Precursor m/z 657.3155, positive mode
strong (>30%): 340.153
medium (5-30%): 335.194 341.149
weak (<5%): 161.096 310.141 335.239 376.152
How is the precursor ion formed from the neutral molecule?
[2M+Na]+
Give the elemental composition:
C18H23NO4
Identified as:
1-[1-(3-methoxy-4-methylphenyl)cyclopropanecarbonyl]piperidine-3-carboxylic acid
Best-matching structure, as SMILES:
c1cc(C2(C(=O)N3CCCC(C(=O)O)C3)CC2)cc(OC)c1C
Instrument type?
Bruker timsTOF Pro 2
Energy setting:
60 eV
CCS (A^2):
244.3
